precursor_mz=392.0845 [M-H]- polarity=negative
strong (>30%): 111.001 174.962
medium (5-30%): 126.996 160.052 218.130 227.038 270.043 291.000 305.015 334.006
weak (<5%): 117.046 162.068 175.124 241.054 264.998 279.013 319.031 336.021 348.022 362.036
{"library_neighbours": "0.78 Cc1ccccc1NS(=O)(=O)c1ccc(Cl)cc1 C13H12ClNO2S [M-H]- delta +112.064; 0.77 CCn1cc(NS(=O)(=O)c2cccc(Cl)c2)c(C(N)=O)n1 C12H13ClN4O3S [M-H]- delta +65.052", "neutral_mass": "393.0914", "candidate_formulas": "C18H20ClN3O3S (+1.0 ppm), C13H20ClF4N3O2S (+4.3 ppm), C10H25Cl2N7OS2 (-5.4 ppm), C14H22Cl2N5O2P (+7.5 ppm), C16H21F2NO4S2 (+9.6 ppm); 166 CHNOPSFCl formulas within 10 ppm", "formula": "C18H20ClN3O3S", "fragments": "336.021 C14H11ClN3O3S-, 334.006 C14H9ClN3O3S-, 305.015 C14H10ClN2O2S-, 291.000 C13H8ClN2O2S-, 218.130 C12H16N3O-, 174.962 C6H4ClO2S-, 160.052 C8H6N3O-, 111.001 C6H4Cl-", "name": "2-(4-chlorobenzenesulfonamido)-5-(piperidin-1-yl)benzamide", "smiles": "NC(=O)c1cc(N2CCCCC2)ccc1NS(=O)(=O)c1ccc(Cl)cc1", "instrument": "Bruker timsTOF Pro 2", "collision_energy": "60 eV", "ccs": "196.1"}
